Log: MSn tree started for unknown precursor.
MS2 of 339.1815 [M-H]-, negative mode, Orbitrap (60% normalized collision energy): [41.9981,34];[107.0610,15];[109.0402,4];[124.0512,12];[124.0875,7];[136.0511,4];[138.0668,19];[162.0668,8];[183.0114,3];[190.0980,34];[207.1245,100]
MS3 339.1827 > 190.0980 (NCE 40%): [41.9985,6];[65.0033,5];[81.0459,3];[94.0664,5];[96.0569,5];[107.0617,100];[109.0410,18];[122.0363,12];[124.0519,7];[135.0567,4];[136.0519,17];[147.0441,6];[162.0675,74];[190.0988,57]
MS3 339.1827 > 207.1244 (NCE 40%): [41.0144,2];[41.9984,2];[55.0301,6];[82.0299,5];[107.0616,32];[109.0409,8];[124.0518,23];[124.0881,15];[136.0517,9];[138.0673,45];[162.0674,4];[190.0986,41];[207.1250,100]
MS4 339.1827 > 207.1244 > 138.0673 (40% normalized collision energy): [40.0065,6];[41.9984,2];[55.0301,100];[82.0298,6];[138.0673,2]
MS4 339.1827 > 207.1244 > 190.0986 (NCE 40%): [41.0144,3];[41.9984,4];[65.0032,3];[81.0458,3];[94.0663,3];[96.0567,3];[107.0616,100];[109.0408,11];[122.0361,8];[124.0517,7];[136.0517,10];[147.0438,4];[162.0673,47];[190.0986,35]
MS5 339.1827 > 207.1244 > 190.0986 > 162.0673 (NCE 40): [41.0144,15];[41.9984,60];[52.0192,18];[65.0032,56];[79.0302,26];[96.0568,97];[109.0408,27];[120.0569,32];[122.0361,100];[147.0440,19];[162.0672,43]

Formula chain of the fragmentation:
C19H23N4O2- -(C9H11NO)-> C10H12N3O-
C19H23N4O2- -(C9H8O)-> C10H15N4O- -(C4H7N)-> C6H8N3O-
C19H23N4O2- -(C9H8O)-> C10H15N4O- -(H3N)-> C10H12N3O- -(C2H4)-> C8H8N3O-
Question: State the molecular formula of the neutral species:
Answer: C19H24N4O2
Question: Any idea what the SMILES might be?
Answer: Cc1ccc(CC(=O)NC2CCCN(c3nc(C)cc(=O)[nH]3)C2)cc1
